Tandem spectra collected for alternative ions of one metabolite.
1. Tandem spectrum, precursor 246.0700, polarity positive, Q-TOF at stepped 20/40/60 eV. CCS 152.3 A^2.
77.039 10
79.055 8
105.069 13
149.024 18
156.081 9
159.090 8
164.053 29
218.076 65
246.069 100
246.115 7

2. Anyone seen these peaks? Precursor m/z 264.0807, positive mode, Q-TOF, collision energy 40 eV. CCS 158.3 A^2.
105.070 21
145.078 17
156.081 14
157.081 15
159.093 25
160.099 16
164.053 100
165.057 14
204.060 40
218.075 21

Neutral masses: 263.0733 from 246.0700 as [M+H-H2O]+; 263.0734 from 264.0807 as [M+H]+.
1. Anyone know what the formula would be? C12H13N3O2S
2. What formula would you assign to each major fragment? from the [M+H-H2O]+ precursor, 218.076 C11H12N3S+, 105.069 C8H9+, 77.039 C6H5+
3. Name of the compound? 2-{[4-(3,4-dimethylphenyl)-4H-1,2,4-triazol-3-yl]sulfanyl}acetic acid
4. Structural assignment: Cc1ccc(-n2cnnc2SCC(=O)O)cc1C
